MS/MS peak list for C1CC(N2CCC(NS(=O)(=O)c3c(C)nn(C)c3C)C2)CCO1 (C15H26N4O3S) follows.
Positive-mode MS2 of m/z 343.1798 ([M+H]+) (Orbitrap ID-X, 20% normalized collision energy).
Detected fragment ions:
strong (>30%): 343.179
medium (5-30%): 111.092 233.095
